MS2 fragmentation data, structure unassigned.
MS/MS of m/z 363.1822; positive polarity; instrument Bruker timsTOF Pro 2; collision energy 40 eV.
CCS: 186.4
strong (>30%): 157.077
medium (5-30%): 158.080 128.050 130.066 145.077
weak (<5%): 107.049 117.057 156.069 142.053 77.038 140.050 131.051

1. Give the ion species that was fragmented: [M+H]+
2. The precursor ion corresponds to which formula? C21H23N4O2+
3. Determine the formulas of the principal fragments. 157.077 C10H9N2+; 145.077 C9H9N2+; 130.066 C9H8N+; 128.050 C9H6N+
4. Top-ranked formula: C21H22N4O2
5. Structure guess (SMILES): CN(Cc1cnn(-c2ccccc2)c1)C(=O)NCC1Cc2ccccc2O1
